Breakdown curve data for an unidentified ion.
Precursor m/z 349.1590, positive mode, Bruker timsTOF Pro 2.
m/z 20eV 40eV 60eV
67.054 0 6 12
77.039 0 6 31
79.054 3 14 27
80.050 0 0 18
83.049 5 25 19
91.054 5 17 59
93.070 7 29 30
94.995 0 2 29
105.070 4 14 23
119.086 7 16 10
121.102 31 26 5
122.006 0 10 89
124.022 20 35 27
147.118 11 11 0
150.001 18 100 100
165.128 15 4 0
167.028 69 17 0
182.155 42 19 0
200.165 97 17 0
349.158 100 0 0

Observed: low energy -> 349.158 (C18H25N2O3S+) base peak; high energy -> 150.001 (C7H4NOS+) base peak.
- Which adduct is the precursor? [M+H]+
- Annotated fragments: 200.165 C11H22NO2+, 182.155 C11H20NO+, 167.028 C7H7N2OS+, 165.128 C11H17O+, 150.001 C7H4NOS+, 147.118 C11H15+, 124.022 C6H6NS+, 122.006 C6H4NS+
- Elemental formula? C18H24N2O3S
- Annotated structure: O=C(NC(C1CCOCC1)C1(CO)CCC1)c1cc2sccc2[nH]1
